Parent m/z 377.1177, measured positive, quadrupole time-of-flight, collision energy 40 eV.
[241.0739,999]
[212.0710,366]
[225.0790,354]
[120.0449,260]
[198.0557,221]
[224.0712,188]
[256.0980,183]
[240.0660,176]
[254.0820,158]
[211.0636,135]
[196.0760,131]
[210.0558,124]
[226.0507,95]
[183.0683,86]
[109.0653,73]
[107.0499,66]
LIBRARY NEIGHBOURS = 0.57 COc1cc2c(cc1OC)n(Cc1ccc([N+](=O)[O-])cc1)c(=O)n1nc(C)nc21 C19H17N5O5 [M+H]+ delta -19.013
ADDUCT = [M+H]+
CANDIDATE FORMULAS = C18H20N2O5S (+3.0 ppm), C13H21ClN6O3S (+5.3 ppm), C13H18F2N6O3S (-6.6 ppm), C11H17FN8O4S (+7.1 ppm); 133 CHNOPSFCl formulas within 10 ppm
FORMULA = C18H20N2O5S
SMILES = C=CCNC(=O)c1ccccc1NS(=O)(=O)c1cc(OC)ccc1OC
